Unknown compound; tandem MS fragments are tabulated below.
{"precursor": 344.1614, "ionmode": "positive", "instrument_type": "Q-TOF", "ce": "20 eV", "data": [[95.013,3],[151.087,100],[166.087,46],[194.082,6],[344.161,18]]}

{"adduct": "[M+H]+", "formula": "C18H21N3O4", "smiles": "Cc1ccc2c(n1)OCCN2C(=O)C(NC(=O)c1ccco1)C(C)C"}
